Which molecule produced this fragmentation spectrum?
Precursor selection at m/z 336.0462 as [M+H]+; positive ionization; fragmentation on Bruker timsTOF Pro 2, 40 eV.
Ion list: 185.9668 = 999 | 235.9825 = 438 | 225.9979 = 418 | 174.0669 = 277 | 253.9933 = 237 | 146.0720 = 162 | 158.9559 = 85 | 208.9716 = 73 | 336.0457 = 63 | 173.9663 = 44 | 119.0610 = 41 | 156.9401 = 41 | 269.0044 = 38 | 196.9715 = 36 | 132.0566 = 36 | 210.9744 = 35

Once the [M+H]+ adduct is accounted for, M = 336.0462 - 1.0073 = 335.0389 Da.
Allowing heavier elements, C13H14BrN5O fits at +2.2 ppm (RDBE 9).
Going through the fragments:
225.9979 C8H9BrN3+, loss of C5H6N2O
208.9716 C8H6BrN2+, loss of C5H9N3O
185.9668 C5H5BrN3+, loss of C8H10N2O
158.9559 C4H4BrN2+, loss of C9H11N3O
146.0720 C8H8N3+, loss of C5H7BrN2O
Hit: 5-bromo-4-[3-(3-cyclopropyl-1,2,4-oxadiazol-5-yl)pyrrolidin-1-yl]pyrimidine, C13H14BrN5O, Brc1cncnc1N1CCC(c2nc(C3CC3)no2)C1
